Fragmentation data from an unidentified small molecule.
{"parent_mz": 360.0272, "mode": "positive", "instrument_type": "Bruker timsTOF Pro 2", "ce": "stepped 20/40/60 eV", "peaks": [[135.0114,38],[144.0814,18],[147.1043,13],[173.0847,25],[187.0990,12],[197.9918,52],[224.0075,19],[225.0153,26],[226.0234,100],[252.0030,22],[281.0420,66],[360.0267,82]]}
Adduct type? [M+H]+
Which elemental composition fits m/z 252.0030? C11H11BrNO+
Single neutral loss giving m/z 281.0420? CH3O2S
Predicted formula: C14H18BrNO3S
Output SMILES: Cc1c(Br)ccc2c1N(C(=O)C(C)S(C)(=O)=O)CCC2
